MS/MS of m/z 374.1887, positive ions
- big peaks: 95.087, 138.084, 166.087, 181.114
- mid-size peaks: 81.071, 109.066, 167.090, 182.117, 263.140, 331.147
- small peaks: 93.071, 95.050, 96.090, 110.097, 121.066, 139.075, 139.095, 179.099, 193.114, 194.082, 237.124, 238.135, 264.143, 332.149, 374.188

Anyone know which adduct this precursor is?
[M+H]+
Candidate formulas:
C17H25F2N3O4 (+0.3 ppm), C18H29FNO4P (-1.1 ppm), C14H32ClN3O4S (+3.3 ppm), C20H24FN3O3 (+3.4 ppm), C13H29F2N5OS2 (+8.7 ppm); 68 CHNOPSFCl formulas within 10 ppm
Which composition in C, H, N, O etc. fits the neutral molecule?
C20H24FN3O3
functional_groups:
amide; imide; aniline nitrogen; benzene ring; piperazine; aryl fluoride
Structural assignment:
O=C(CN1C(=O)CC2(CCCC2)C1=O)N1CCN(c2ccccc2F)CC1
Instrument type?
Bruker timsTOF Pro 2
Collision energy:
40 eV
Collision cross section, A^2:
185.1
